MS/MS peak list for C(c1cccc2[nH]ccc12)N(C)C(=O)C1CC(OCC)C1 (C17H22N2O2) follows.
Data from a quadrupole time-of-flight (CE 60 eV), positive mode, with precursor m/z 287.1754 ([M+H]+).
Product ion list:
130.0656 100
103.0546 26
77.0395 18
128.0499 5
154.0659 2
102.0472 2
